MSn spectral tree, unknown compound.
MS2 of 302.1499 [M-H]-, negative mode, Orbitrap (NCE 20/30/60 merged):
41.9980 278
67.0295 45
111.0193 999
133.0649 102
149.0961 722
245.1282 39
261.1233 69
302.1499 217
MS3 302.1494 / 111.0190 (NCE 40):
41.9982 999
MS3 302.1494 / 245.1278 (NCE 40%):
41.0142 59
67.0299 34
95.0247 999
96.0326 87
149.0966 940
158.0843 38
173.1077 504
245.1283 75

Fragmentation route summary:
C16H20N3O3-, minus C12H17NO gives C4H3N2O2-
C16H20N3O3-, minus C2H3NO gives C14H17N2O2-
Q: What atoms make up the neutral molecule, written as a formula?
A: C16H21N3O3
Q: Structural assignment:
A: Cc1nonc1NC(=O)C(C)Oc1ccc(C(C)(C)C)cc1
Q: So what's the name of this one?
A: 2-(4-tert-butylphenoxy)-N-(4-methyl-1,2,5-oxadiazol-3-yl)propanamide
